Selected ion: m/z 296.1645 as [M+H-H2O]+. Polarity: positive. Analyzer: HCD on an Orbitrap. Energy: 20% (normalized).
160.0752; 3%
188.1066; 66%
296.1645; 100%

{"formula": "C19H23NO3", "fragments": "188.1066 C12H14NO+, 160.0752 C10H10NO+", "smiles": "COc1ccc(C(O)(c2ccc(OC)cc2)C2CCCN2)cc1"}
